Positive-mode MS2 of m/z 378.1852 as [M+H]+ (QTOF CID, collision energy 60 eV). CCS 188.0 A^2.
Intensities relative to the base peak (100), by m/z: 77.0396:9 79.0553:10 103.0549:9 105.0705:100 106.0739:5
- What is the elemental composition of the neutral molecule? C19H27N3O3S
- Can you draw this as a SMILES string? c1cc(CN(CC#C)C(=O)NC2CCN(S(=O)(=O)CC)CC2)ccc1C
- Identify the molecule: 3-[1-(ethanesulfonyl)piperidin-4-yl]-1-[(4-methylphenyl)methyl]-1-(prop-2-yn-1-yl)urea
